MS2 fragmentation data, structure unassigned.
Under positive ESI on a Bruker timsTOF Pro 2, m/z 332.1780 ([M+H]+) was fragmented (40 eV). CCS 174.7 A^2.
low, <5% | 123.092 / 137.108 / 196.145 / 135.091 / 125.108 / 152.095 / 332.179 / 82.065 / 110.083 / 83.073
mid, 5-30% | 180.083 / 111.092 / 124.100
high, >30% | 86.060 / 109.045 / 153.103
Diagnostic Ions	109.045 = fluorobenzyl
Formula	C18H22FN3O2
Smiles	Cc1nn(C)c(C)c1C1COCCN1C(=O)Cc1ccc(F)cc1
Name	2-(4-fluorophenyl)-1-[3-(1,3,5-trimethyl-1H-pyrazol-4-yl)morpholin-4-yl]ethan-1-one
